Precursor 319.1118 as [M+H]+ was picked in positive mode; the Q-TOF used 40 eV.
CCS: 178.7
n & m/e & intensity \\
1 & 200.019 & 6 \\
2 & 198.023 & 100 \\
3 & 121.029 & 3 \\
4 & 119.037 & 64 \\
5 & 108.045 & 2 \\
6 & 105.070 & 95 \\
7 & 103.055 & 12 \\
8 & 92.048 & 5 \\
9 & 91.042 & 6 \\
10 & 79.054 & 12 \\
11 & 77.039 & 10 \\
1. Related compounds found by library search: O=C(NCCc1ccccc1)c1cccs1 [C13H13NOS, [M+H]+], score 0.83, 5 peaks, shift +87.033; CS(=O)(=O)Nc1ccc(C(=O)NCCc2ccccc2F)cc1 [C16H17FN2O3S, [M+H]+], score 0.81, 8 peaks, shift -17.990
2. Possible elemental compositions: C16H18N2O3S (+2.2 ppm), C21H15FO2 (-3.4 ppm), C12H17F2N4O2P (-3.8 ppm), C8H14F4N6O3 (-5.7 ppm), C13H19F5OS (-9.9 ppm); 66 CHNOPSFCl formulas within 10 ppm
3. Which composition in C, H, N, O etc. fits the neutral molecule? C16H18N2O3S
4. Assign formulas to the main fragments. 198.023 C8H8NO3S+; 119.037 C7H5NO+; 105.070 C8H9+; 103.055 C8H7+; 79.054 C6H7+
5. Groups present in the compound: amide, aniline nitrogen, sulfonamide, benzene ring
6. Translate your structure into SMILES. CS(=O)(=O)Nc1ccc(C(=O)NCCc2ccccc2)cc1
